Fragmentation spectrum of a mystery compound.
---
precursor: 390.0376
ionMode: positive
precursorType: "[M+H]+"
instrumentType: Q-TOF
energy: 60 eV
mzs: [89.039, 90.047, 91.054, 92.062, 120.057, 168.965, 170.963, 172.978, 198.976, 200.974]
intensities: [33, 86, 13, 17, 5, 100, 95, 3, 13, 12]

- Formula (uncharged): C15H20BrNO4S
- SMILES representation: COc1ccc(Br)cc1CN(C)C(=O)CC1CCS(=O)(=O)C1
